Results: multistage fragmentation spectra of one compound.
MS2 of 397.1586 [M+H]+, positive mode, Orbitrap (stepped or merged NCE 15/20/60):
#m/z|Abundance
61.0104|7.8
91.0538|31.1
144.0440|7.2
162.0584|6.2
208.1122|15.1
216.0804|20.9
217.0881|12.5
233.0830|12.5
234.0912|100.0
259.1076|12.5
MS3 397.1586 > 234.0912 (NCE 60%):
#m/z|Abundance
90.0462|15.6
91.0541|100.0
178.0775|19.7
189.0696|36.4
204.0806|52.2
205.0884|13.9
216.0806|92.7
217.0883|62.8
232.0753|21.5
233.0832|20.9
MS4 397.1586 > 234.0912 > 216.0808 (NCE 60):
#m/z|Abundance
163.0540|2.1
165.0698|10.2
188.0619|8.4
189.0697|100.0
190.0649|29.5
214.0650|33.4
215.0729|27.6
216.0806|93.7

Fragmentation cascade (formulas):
C22H25N2O3S+ -(C6H13NO2S)-> C16H12NO+ -(H2O)-> C16H10N+
1. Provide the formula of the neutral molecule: C22H24N2O3S
2. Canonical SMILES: C(=O)(NC(CCSC)C(=O)OC)c1cc2ccccc2n1Cc1ccccc1
